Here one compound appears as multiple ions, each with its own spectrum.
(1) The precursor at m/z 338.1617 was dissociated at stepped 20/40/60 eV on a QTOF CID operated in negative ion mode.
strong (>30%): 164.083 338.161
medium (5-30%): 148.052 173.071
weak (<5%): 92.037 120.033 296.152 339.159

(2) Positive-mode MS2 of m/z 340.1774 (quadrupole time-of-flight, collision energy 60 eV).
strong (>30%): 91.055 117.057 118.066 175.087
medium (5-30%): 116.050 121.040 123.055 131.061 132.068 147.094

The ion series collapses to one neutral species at 339.1690 from 338.1617 as [M-H]-, 339.1701 from 340.1774 as [M+H]+.
What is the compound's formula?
C18H21N5O2
MS2 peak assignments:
from the [M+H]+ precursor, 175.087 C10H11N2O+; 132.068 C8H8N2+; 123.055 C6H7N2O+; 118.066 C8H8N+; 117.057 C8H7N+
What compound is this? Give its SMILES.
CN(C)C(=O)c1ccc(NC2CC(=O)N(C)C2c2cccnc2)nc1
Name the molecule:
N,N-dimethyl-6-{[(2S,3R)-1-methyl-5-oxo-2-(pyridin-3-yl)pyrrolidin-3-yl]amino}pyridine-3-carboxamide
